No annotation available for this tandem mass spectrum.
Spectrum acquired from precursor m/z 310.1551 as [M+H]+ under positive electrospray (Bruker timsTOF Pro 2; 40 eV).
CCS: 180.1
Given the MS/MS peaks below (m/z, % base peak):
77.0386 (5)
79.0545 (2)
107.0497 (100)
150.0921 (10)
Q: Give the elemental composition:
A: C18H19N3O2
Q: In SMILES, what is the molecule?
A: Cc1ccc(-c2noc(CN(C)Cc3cccc(O)c3)n2)cc1
